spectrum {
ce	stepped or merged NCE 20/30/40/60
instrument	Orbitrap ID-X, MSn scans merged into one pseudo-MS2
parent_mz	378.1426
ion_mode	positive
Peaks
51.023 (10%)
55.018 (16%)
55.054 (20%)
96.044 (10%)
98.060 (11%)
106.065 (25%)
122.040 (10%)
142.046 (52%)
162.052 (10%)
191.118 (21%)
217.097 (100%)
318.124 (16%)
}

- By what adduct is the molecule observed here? [M+H]+
- MONOISOTOPIC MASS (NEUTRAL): 377.1351
- Best-fit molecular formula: C19H18F3N3O2
- Parent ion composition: C19H19F3N3O2+
- Which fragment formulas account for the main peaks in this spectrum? 318.124 C19H16N3O2+, 217.097 C12H13N2O2+, 191.118 C11H15N2O+, 142.046 C7H6F2N+, 106.065 C7H8N+, 98.060 C5H8NO+, 55.054 C4H7+, 55.018 C3H3O+
- Connectivity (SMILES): O=C(NCC1CC(=O)N(c2ccccc2)C1)Nc1ccccc1C(F)(F)F
